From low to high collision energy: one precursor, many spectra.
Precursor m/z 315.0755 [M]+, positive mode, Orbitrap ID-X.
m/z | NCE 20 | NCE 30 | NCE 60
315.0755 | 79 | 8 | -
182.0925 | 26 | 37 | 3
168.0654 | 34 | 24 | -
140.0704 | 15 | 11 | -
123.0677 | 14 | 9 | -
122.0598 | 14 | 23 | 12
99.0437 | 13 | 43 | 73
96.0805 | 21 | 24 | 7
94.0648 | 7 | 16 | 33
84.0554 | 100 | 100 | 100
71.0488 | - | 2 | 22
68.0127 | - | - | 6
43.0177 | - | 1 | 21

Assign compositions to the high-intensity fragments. 182.0925 C8H12N3O2+, 168.0654 C8H10NO3+, 140.0704 C7H10NO2+, 123.0677 C7H9NO+, 122.0598 C7H8NO+, 99.0437 C5H7O2+, 84.0554 C3H6N3+, 71.0488 C4H7O+. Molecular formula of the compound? C11H15N4O5S+. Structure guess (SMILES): n1n(CC2(C)C(C(=O)O)N3C(=O)CC3S2(=O)=O)cc[n+]1C.
